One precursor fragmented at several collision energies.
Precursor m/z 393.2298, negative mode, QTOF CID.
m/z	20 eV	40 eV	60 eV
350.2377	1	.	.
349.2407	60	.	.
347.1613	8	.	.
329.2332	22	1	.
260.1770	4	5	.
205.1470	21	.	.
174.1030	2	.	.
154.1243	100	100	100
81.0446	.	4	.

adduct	[M-H]-
fragments	349.2407 C19H30FN4O-, 329.2332 C19H29N4O-, 154.1243 C9H16NO-
formula	C20H31FN4O3
smiles	C1C(F)CN(Cc2nccn2C)C1CN(C)C(=O)C1(C(=O)O)CCCCCC1
